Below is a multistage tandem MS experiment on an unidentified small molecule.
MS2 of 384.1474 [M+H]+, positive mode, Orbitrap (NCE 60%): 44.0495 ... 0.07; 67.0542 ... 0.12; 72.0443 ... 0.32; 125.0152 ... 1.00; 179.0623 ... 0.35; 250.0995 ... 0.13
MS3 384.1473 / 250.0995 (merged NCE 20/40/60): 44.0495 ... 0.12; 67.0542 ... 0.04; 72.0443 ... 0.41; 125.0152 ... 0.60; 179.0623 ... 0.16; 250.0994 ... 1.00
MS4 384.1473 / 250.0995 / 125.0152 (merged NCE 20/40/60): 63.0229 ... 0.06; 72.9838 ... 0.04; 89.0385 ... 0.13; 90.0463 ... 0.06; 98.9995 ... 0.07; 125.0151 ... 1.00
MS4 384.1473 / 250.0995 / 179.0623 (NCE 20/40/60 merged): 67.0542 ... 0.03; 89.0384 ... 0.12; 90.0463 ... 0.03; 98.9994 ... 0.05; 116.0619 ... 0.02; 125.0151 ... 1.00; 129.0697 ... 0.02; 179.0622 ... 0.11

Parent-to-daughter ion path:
C21H23ClN3O2+, minus C7H6N2O gives C14H17ClNO+, minus C7H11NO gives C7H6Cl+
C21H23ClN3O2+, minus C7H6N2O gives C14H17ClNO+, minus C3H5NO gives C11H12Cl+
- What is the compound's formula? C21H22ClN3O2
- Proposed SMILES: O=C(NCCn1cc(-c2ccco2)cn1)C1(c2ccc(Cl)cc2)CCCC1
